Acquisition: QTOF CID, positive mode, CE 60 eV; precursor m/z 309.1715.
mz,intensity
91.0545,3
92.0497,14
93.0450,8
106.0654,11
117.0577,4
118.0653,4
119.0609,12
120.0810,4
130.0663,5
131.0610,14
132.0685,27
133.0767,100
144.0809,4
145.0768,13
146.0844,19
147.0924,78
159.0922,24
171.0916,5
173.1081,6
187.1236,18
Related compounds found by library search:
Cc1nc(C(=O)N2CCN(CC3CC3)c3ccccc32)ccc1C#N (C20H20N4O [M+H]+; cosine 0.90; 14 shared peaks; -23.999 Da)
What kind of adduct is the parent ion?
[M+H]+
Composition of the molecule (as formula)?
C18H20N4O
Assign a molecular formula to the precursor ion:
C18H21N4O+
Please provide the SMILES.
c1(C(=O)N2CCN(CC3CC3)c3ccccc32)ccnc(C)n1
